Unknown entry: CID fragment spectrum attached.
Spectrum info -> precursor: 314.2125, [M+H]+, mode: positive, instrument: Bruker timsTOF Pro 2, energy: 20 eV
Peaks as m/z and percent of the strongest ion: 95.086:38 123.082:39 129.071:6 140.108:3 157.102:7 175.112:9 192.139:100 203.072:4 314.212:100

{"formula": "C20H27NO2", "rdbe": "8", "smiles": "O=C(NCC1(c2ccccc2)CCOCC1)C1CC2CCC1C2"}
